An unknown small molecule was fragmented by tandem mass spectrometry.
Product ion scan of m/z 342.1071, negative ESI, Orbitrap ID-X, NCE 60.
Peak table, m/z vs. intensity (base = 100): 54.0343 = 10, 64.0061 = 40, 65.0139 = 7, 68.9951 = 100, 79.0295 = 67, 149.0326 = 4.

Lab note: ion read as [M-H]-, so M = 342.1071 + 1.0073 = 343.1144 Da.
Of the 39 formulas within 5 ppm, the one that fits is C15H16F3N3O3 (0.0 ppm, RDBE 8).
MS2 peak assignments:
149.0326 C5H4F3N2-, loss of C10H11NO3
79.0295 C4H3N2-, loss of C11H12F3NO3
68.9951 CF3-, loss of C14H15N3O3
The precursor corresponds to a C15H16F3N3O3 species with structure Cn1nc(C(F)(F)F)cc1C(=O)NCc1ccc(OC)cc1OC.
